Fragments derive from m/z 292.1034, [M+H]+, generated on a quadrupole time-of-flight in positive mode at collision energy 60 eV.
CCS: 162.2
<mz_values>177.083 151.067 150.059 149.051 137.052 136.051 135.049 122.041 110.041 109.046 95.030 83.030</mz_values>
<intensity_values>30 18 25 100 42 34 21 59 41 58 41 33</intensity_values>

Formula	C13H14FN5S
Smiles	n1c(CSc2nncn2C)n(CC)c2ccc(F)cc12
